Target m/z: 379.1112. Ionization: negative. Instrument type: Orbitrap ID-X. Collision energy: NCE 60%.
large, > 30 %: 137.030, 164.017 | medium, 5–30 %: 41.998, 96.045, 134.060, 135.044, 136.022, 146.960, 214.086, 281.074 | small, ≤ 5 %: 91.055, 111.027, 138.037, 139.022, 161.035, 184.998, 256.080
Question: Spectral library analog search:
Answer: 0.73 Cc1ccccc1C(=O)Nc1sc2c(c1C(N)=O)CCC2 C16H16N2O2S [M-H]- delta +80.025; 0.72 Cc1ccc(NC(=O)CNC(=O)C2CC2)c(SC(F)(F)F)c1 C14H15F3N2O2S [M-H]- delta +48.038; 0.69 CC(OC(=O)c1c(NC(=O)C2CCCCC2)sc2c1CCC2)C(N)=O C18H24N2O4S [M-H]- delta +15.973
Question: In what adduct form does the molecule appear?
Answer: [M-H]-
Question: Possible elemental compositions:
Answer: C10H20ClF3N6O4 (-0.5 ppm), C18H24ClF3OS (-1.0 ppm), C8H23Cl2FN10S (-1.1 ppm), C21H20N2O3S (-2.6 ppm), C12H27F2N2O3PS2 (+4.2 ppm); 76 CHNOPSFCl formulas within 5 ppm
Question: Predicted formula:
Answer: C21H20N2O3S
Question: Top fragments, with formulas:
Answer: 281.074 C16H13N2OS-; 164.017 C8H6NOS-; 137.030 C7H7NS-; 136.022 C7H6NS-; 134.060 C8H8NO-; 96.045 C5H6NO-; 91.055 C7H7-; 41.998 CNO-
Question: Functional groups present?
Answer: amide; benzene ring; furan; thiophene
Question: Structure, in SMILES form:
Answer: Cc1ccccc1C(=O)Nc1sc2c(c1C(=O)NCc1ccco1)CCC2
